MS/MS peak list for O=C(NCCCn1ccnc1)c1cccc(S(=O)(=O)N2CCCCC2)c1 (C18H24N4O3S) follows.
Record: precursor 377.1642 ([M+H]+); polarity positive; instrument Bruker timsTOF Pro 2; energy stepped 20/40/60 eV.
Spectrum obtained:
| m/z | rel. int. |
|---|---|
| 77.0399 | 24 |
| 84.0822 | 41 |
| 104.0264 | 26 |
| 105.0345 | 224 |
| 120.0214 | 28 |
| 121.0295 | 90 |
| 161.0841 | 41 |
| 168.9960 | 163 |
| 176.1082 | 86 |
| 178.0872 | 38 |
| 188.1082 | 21 |
| 204.1030 | 61 |
| 226.0538 | 24 |
| 252.0697 | 684 |
| 309.1276 | 981 |
| 377.1653 | 999 |
